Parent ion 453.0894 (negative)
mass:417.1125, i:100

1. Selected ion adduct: [M+Cl]-
2. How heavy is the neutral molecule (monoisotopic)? 418.1199
3. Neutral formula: C20H22N2O6S
4. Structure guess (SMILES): COc1cc(NS(=O)(=O)c2ccc(-c3c(C)noc3C)cc2)cc(OC)c1OC
5. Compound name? 4-(3,5-DIMETHYL-1,2-OXAZOL-4-YL)-N-(3,4,5-TRIMETHOXYPHENYL)BENZENE-1-SULFONAMIDE
6. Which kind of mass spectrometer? Orbitrap ID-X
7. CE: NCE 15%
